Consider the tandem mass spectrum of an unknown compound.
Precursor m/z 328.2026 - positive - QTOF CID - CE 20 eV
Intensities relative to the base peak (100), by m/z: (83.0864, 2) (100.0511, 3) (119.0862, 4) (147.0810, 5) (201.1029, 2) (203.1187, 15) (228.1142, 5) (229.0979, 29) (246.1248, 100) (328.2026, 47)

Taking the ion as [M+H]+, the neutral mass is 328.2026 - 1.0073 = 327.1953 Da.
10 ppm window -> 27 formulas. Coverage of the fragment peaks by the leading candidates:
C19H25N3O2 +2.0 ppm, 100%
C9H23F2N9O2 +3.2 ppm, 98%
C14H26ClN7 +4.6 ppm, 98%
C12H22FN9O +6.7 ppm, 99%
The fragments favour C19H25N3O2 (+2.0 ppm; RDBE 9).
Annotated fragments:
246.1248 C13H16N3O2+, loss of C6H10
229.0979 C13H13N2O2+, loss of C6H13N
228.1142 C13H14N3O+, loss of C6H12O
203.1187 C12H15N2O+, loss of C7H11NO
119.0862 C9H11+, loss of C10H15N3O2
Here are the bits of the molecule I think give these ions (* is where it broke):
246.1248 *NC(=O)Cc1noc(CCc2cccc(C)c2)n1
229.0979 *C(=O)Cc1noc(CCc2cccc(C)c2)n1
203.1187 *Cc1noc(CCc2cccc(C)c2)n1
119.0862 *CCc1cccc(C)c1
The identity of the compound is Cc1cccc(CCc2nc(CC(=O)NC3CCCCC3)no2)c1, formula C19H25N3O2.
